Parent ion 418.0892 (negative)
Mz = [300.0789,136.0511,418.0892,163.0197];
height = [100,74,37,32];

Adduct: [M-H]-
Neutral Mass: 419.0951
Candidate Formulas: C12H18FN9O3S2 (+1.6 ppm), C19H15F6NO3 (+2.1 ppm), C17H15F2N7O2S (-2.7 ppm), C19H18FN3O5S (+3.2 ppm); 111 CHNOPSFCl formulas within 5 ppm
Formula: C19H18FN3O5S
Fragments: 300.0789 C15H11FN3O3-, 136.0511 C6H6N3O-
Groups: amide; sulfone; benzene ring; pyrazole; aryl fluoride
Smiles: Cc1nn(C2CCS(=O)(=O)C2)c(C)c1NC(=O)c1cc(=O)c2ccc(F)cc2o1
Instrument: Orbitrap ID-X
Collision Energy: NCE 20
